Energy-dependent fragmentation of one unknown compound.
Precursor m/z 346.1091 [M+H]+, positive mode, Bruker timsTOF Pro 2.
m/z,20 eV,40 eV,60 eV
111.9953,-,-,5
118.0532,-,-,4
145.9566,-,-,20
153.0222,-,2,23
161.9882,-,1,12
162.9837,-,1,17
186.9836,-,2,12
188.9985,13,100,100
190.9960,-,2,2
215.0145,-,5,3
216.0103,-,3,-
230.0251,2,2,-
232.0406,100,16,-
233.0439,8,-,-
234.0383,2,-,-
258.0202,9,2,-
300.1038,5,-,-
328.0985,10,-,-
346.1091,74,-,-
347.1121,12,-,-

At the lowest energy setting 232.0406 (C9H12Cl2N3+) is the base peak; at the highest, 188.9985 (C7H7Cl2N2+) is.
Fragments: 328.0985 C15H20Cl2N3O+; 232.0406 C9H12Cl2N3+; 188.9985 C7H7Cl2N2+; 186.9836 C7H5Cl2N2+; 162.9837 C5H5Cl2N2+; 153.0222 C7H6ClN2+; 145.9566 C5H2Cl2N+
Formula: C15H21Cl2N3O2
Smiles: CCCCC(O)C(=O)N1CCN(c2ncc(Cl)cc2Cl)CC1
